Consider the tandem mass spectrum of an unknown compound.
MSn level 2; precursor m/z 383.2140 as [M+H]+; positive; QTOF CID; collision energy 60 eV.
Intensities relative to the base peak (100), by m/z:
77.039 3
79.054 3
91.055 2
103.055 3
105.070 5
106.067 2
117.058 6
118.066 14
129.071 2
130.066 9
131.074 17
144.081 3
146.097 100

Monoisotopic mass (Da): 382.2057. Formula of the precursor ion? C23H28FN2O2+. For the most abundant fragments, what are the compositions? 131.074 C9H9N+; 130.066 C9H8N+; 118.066 C8H8N+; 79.054 C6H7+. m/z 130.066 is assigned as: C9H8N+. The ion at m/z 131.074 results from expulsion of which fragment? C14H19FNO2. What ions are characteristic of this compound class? 91.055 = benzyl/tropylium; 77.039 = phenyl. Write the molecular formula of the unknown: C23H27FN2O2. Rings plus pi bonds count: 11. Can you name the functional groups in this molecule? amide, aniline nitrogen, benzene ring, aryl fluoride. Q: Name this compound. 2-(2,3-dihydro-1H-indol-1-yl)-N-{[4-(4-fluorophenyl)oxan-4-yl]methyl}propanamide. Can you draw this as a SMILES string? CC(C(=O)NCC1(c2ccc(F)cc2)CCOCC1)N1CCc2ccccc21.
